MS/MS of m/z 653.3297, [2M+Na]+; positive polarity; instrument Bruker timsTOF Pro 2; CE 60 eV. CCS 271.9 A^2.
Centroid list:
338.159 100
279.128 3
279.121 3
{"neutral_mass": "315.1695", "formula": "C16H21N5O2", "fragments": "338.159 C16H21N5NaO2+", "smiles": "CNC(=O)C(CC(C)C)NC(=O)c1cnn(-c2ccccc2)n1", "name": "N,4-dimethyl-2-[(2-phenyl-2H-1,2,3-triazol-4-yl)formamido]pentanamide"}
